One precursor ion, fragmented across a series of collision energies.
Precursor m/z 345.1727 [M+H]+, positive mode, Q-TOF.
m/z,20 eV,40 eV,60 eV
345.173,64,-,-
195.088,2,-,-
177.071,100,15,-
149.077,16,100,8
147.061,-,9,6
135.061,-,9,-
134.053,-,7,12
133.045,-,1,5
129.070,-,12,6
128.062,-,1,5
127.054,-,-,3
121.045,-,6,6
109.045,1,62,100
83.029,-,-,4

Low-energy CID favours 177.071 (C11H10FO+), whereas high-energy CID favours 109.045 (C7H6F+).
FRAGMENTS	177.071 C11H10FO+; 149.077 C10H10F+; 134.053 C9H7F+; 129.070 C10H9+; 109.045 C7H6F+
FORMULA	C18H21FN4O2
SMILES	N1(C(=O)C2(Cc3ccccc3F)CC2)CCCC(c2nc(=O)[nH][nH]2)C1
